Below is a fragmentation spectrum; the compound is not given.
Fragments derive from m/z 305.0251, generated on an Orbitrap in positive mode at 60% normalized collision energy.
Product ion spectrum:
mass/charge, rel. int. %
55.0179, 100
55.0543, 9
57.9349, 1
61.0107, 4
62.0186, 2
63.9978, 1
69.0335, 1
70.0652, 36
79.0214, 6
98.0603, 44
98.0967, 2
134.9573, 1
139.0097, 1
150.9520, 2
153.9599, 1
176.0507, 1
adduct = [M+H]+
formula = C12H11Cl2FN2O2
smiles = O=C1CCCC(C(=O)Nc2cc(Cl)c(F)c(Cl)c2)N1
